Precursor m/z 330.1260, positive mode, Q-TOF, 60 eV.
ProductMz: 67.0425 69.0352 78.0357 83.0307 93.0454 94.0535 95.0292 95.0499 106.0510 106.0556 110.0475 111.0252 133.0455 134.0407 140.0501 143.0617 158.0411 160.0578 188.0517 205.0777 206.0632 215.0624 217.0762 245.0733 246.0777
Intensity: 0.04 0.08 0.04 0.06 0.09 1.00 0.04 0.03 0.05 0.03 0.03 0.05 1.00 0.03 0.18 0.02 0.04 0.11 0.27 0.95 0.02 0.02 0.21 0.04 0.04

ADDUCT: [M+H]+
FORMULA: C17H16FN3O3
SMILES: c1cc(Oc2ccc(NC(=O)CNC(=O)C3CC3)nc2)ccc1F
